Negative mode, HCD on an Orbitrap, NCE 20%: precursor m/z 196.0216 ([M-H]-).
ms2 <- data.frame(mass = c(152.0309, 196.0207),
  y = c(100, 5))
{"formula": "C9H5F2NO2", "smiles": "O=C(O)c1cc2c(F)ccc(F)c2[nH]1"}
